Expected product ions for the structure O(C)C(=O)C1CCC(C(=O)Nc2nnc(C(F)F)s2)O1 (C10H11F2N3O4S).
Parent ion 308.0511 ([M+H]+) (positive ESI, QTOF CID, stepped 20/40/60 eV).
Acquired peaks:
+++ (above 30% of base peak): 101.0602 [C5H9O2+]	152.0093	248.0304 [C8H8F2N3O2S+]	308.0517 [C10H12F2N3O4S+] | ++ (5-30%): 69.0341 [C4H5O+]	129.0551 [C6H9O3+]	202.0249	220.0357
Collision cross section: 160.1
